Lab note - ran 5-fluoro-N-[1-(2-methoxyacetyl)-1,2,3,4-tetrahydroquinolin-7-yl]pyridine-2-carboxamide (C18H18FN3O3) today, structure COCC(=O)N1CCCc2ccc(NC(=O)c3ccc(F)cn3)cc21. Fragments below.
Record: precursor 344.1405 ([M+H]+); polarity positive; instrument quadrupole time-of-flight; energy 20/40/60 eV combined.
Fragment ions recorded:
{"ms2": [[76.0192,5],[96.0249,53],[124.0199,17],[144.0807,11],[159.0923,5],[162.0919,4],[172.0709,4],[173.0737,5],[174.0793,9],[187.0873,25],[256.1249,3],[284.1205,100],[294.1044,12],[312.1149,10],[326.1305,7],[344.1410,27]]}
